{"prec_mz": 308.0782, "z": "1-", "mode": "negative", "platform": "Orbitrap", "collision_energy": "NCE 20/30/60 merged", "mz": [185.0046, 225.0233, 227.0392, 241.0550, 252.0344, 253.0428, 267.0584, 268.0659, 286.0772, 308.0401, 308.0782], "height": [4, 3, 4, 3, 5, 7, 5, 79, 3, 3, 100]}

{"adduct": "[M-H]-", "neutral_mass": "309.0860", "formula": "C13H13F2N5S", "fragments": "268.0659 C13H10N5S-, 253.0428 C12H7N5S-, 252.0344 C12H6N5S-, 227.0392 C11H7N4S-", "rdbe": "9", "smiles": "CCc1cc2c(Nc3cnn(C)c3C(F)F)ncnc2s1"}
